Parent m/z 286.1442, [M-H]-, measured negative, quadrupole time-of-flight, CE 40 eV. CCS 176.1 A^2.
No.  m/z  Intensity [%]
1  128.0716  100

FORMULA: C17H21NO3
FRAGMENTS: 128.0716 C6H10NO2-
SMILES: C1(NC(=O)Cc2cccc(C3CC3)c2)(C(=O)O)CCCC1
NAME: 1-[2-(3-cyclopropylphenyl)acetamido]cyclopentane-1-carboxylic acid
